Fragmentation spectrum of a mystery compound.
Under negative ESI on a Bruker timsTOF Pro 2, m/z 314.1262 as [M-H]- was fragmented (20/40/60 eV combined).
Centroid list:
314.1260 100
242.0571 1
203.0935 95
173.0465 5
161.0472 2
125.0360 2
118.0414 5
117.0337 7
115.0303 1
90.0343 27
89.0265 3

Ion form [M-H]-; neutral M computed as 314.1262 + 1.0073 = 315.1335.
formula_candidates=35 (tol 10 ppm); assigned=C15H17N5O3; error=+1.1 ppm; rdbe=10
Working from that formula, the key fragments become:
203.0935 C10H11N4O-, loss of C5H5NO2
173.0465 C8H5N4O-, loss of C7H11NO2
118.0414 C6H4N3-, loss of C9H12N2O3
Substructure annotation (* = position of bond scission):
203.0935 *N(CCC)C(=O)c1ccc2[nH]nnc2c1
173.0465 *CN(*)C(=O)c1ccc2[nH]nnc2c1
118.0414 *c1ccc2[nH]nnc2c1
ID: CCCN(C(=O)c1ccc2[nH]nnc2c1)C1CC(=O)N(C)C1=O  FORMULA: C15H17N5O3
Stereochemistry: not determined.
